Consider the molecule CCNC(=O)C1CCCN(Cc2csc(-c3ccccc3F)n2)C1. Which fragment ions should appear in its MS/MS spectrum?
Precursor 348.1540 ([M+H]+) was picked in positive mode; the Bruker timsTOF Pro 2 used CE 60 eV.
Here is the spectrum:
data <- data.frame(mzs = c(122.041, 192.029, 70.996, 102.035, 165.017, 126.092, 145.011),
  intensities = c(100.0, 84.2, 52.0, 15.1, 12.0, 8.3, 6.3),
  ann = c(NA, "C10H7FNS+", NA, NA, NA, "C7H12NO+", NA))
